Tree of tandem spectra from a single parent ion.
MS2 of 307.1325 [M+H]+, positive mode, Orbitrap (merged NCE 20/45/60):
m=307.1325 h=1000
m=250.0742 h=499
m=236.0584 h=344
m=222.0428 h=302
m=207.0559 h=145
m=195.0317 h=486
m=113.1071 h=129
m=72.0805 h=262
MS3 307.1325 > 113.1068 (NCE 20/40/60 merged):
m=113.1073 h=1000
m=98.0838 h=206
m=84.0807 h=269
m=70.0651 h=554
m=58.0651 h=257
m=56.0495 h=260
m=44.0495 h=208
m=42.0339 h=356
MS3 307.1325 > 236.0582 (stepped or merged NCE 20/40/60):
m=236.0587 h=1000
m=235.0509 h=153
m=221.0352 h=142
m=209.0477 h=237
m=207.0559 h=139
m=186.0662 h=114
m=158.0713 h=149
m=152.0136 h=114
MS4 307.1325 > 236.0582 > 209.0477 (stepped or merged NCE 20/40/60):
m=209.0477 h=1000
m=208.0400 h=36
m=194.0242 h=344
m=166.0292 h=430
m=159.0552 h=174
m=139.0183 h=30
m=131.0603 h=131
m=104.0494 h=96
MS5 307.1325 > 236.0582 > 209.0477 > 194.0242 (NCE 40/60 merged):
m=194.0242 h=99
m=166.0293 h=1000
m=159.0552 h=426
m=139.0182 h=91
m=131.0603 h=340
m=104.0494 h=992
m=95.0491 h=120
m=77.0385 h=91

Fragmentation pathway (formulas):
C15H20ClN4O+ -(C9H7ClN2O)-> C6H13N2+
C15H20ClN4O+ -(C4H9N)-> C11H11ClN3O+ -(CHN)-> C10H10ClN2O+ -(CH3)-> C9H7ClN2O+
Molecular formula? C15H19ClN4O. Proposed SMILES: COc1cc2ncnc(N3CCCN(C)CC3)c2cc1Cl.
